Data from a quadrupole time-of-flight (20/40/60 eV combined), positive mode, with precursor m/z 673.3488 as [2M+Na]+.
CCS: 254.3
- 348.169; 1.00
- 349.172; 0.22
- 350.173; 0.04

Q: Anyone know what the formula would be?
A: C19H23N3O2
Q: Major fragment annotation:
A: 348.169 C19H23N3NaO2+
